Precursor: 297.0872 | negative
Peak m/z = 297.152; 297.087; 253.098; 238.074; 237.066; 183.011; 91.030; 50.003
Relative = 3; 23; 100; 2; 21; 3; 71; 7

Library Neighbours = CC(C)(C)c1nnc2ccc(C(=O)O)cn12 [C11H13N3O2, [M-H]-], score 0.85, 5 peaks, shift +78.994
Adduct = [M-H]-
Formula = C16H14N2O4
Fragments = 253.098 C15H13N2O2-; 237.066 C14H9N2O2-
Rdbe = 11
Class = 1-benzopyrans
Name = amlexanox
Smiles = C(C)(C)c1ccc2oc3nc(N)c(C(=O)O)cc3c(=O)c2c1
Instrument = Orbitrap ID-X
Collision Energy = merged NCE 20/30/60
